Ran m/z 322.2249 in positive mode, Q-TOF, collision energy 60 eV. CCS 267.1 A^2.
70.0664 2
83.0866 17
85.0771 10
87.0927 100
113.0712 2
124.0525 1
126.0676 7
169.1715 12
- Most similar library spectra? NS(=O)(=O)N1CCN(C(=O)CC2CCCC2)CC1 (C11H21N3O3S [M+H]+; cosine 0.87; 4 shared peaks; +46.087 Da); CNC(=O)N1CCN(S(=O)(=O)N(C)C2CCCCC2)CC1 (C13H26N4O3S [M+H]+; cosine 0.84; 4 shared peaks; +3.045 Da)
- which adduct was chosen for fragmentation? [M+H]+
- What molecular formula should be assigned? C16H27N5O2
- Give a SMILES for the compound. COc1nn(C)cc1NC(=O)N1CCN(C2CCCCC2)CC1
